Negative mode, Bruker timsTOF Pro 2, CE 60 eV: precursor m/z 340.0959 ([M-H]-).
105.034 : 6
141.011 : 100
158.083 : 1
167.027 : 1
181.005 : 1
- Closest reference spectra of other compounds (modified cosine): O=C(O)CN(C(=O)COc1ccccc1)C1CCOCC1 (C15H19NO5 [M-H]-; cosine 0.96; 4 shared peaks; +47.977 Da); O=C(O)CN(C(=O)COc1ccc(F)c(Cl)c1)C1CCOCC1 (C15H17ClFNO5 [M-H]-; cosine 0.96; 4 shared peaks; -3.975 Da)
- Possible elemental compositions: C16H20ClNO5 (+0.5 ppm), C11H21Cl2N5O3 (+3.0 ppm), C11H20ClF4NO4 (+4.3 ppm), C11H21Cl2F4N3 (-5.0 ppm), C20H20ClNS (+7.9 ppm); 77 CHNOPSFCl formulas within 10 ppm
- Deduce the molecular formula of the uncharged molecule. C16H20ClNO5
- Compound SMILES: Cc1cc(Cl)ccc1OCC(=O)N(CC(=O)O)C1CCOCC1
